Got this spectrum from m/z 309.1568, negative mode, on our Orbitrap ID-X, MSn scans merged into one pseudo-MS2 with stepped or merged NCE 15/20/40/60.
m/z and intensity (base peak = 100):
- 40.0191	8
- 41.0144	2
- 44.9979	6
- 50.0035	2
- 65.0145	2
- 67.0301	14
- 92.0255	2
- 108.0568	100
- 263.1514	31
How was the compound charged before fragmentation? [M+HCOO]-. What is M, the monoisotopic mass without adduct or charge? 264.1586. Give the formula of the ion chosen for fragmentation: C14H21N4O4-. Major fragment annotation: 263.1514 C13H19N4O2-, 108.0568 C5H6N3-, 67.0301 C3H3N2-. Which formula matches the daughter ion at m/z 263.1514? C13H19N4O2-. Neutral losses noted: CH2O2 (formic acid from the adduct) to 263.1514. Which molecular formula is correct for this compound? C13H20N4O2. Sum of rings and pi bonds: 6. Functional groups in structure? urea; pyrimidine. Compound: 3-(2-methylpyrimidin-4-yl)-1-[1-(oxan-4-yl)ethyl]urea. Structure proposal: C(=O)(Nc1ccnc(C)n1)NC(C)C1CCOCC1.
